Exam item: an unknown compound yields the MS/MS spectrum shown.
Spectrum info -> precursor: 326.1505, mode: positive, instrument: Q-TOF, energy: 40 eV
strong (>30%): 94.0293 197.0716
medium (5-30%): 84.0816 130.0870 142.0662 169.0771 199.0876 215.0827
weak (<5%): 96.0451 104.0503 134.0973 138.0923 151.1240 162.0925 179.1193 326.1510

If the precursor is [M+H]+, then M = 326.1505 - 1.0073 = 325.1432 Da.
10 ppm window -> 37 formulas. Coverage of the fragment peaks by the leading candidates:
C18H19N3O3 +1.8 ppm, 100%
C10H23N5O5S +3.8 ppm, 73%
C14H23F3NO2P +4.2 ppm, 86%
C12H20N7O2P +5.0 ppm, 100%
C11H16FN9O2 +6.5 ppm, 100%
Parsimony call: C18H19N3O3 (+1.8 ppm, RDBE 11) beats C12H20N7O2P, which covers the fragments equally but needs more heteroatom kinds.
Observed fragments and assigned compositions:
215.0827 C12H11N2O2+, loss of C6H9NO
199.0876 C12H11N2O+, loss of C6H9NO2
197.0716 C12H9N2O+, loss of C6H11NO2
169.0771 C11H9N2+, loss of C7H11NO3
130.0870 C6H12NO2+, loss of C12H8N2O
96.0451 C5H6NO+, loss of C13H14N2O2
94.0293 C5H4NO+, loss of C13H16N2O2
84.0816 C5H10N+, loss of C13H10N2O3; tetrahydropyridinium (piperidine type)
The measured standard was 1-(4-methyl-2-phenylpyrimidine-5-carbonyl)piperidine-2-carboxylic acid (C18H19N3O3), SMILES Cc1nc(-c2ccccc2)ncc1C(=O)N1CCCCC1C(=O)O.
